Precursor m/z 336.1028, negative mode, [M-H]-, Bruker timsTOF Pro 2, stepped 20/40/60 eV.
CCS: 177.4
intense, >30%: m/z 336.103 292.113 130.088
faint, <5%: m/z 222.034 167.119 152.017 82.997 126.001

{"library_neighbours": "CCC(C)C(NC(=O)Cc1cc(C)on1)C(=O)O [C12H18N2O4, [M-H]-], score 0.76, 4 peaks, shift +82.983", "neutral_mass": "337.1096", "candidate_formulas": "C15H19N3O4S (+1.3 ppm), C18H16ClN5 (+1.9 ppm), C8H19F3N5O4P (-7.7 ppm), C11H21ClN5O3P (+9.0 ppm); 67 CHNOPSFCl formulas within 10 ppm", "formula": "C15H19N3O4S", "fragments": "292.113 C14H18N3O2S-, 222.034 C9H8N3O2S-, 130.088 C6H12NO2-", "smiles": "CC(C)(C)C(NC(=O)CCc1nnc(-c2ccsc2)o1)C(=O)O"}
